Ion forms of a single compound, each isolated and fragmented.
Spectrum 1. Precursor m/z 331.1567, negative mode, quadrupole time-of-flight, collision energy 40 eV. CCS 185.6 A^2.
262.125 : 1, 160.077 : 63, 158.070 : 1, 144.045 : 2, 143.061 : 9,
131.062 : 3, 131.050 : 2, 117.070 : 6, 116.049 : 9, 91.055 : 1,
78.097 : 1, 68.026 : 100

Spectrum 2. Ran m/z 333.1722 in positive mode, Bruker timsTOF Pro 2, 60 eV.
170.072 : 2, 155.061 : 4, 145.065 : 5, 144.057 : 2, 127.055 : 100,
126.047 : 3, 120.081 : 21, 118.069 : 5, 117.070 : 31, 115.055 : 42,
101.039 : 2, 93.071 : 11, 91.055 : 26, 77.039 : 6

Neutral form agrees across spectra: 332.1640 from 331.1567 as [M-H]-; 332.1649 from 333.1722 as [M+H]+.
Deduce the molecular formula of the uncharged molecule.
C20H20N4O
What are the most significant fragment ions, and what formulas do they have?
from the [M-H]- precursor, 160.077 C10H10NO-, 143.061 C9H7N2-, 117.070 C9H9-, 116.049 C8H6N-, 68.026 C2H2N3-
What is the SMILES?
O=C(NCc1ccccc1Cn1cncn1)C1CC1c1ccccc1
Give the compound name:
2-phenyl-N-({2-[(1H-1,2,4-triazol-1-yl)methyl]phenyl}methyl)cyclopropane-1-carboxamide
